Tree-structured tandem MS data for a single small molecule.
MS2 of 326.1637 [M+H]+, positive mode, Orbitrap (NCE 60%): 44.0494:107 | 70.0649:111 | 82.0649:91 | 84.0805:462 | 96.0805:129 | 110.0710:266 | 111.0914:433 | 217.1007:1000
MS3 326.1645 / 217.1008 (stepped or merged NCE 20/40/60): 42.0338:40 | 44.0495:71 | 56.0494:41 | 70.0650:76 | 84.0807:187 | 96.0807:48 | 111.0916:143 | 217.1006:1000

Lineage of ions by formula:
C14H24N5O2S+, minus C5H7N3 gives C9H17N2O2S+
- Deduce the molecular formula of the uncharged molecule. C14H23N5O2S
- Can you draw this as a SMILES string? C1C(NS(=O)(=O)C2CC2)CCCN1Cc1nnc2n1CCC2
